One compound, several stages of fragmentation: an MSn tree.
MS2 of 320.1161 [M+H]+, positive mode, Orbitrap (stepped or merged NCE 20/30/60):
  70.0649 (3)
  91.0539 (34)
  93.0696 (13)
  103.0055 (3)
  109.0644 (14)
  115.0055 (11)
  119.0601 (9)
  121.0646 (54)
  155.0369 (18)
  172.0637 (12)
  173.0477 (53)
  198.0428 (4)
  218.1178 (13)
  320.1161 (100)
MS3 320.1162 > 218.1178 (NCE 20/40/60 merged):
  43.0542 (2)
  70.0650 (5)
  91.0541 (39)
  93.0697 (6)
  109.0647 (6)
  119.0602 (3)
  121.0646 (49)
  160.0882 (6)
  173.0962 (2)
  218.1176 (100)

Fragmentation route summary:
C16H19ClN3O2+ -(C3H3ClN2)-> C13H16NO2+
FORMULA: C16H18ClN3O2
SMILES: COc1ccccc1CC(=O)N1CC(Cn2cc(Cl)cn2)C1
